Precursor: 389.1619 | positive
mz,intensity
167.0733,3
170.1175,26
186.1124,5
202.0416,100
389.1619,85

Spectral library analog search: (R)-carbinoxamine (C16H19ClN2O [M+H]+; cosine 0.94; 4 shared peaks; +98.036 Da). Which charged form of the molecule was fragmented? [M+H]+. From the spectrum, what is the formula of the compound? C21H25ClN2O3. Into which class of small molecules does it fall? Benzene and substituted derivatives / Benzylethers. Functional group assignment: carboxylic acid, tertiary amine, benzene ring, pyridine, piperidine, aryl chloride. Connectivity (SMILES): O=C(O)CCCN1CCC(OC(c2ccc(Cl)cc2)c2ccccn2)CC1. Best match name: Bepotastine. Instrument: Orbitrap ID-X. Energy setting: NCE 15%.
